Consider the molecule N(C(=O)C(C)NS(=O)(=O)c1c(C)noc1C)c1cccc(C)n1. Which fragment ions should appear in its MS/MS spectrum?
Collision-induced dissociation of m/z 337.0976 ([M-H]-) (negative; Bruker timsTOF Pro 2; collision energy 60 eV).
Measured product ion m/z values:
strong (>30%): 107.0618 [C6H7N2-]
medium (5-30%): 66.0353 [C4H4N-] 79.9820 [H2NO2S-] 178.0986 [C9H12N3O-]
weak (<5%): 63.9614 [O2S-] 96.0459 [C5H6NO-] 123.0564 [C6H7N2O-]
CCS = 177.6
